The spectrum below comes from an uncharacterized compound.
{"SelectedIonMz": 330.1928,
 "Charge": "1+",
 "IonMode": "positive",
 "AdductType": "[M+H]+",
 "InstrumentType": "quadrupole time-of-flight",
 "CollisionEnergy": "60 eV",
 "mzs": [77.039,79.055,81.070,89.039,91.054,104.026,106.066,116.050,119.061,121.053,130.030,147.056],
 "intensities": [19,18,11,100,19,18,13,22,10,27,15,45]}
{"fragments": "121.053 C5H5N4+, 104.026 C5H2N3+, 89.039 C7H5+, 79.055 C6H7+, 77.039 C6H5+", "formula": "C17H23N5O2", "rdbe": "9", "groups": "amide, benzene ring", "smiles": "NC(=O)c1ccc(-c2nnn(CCCCC3CCOCC3)n2)cc1"}
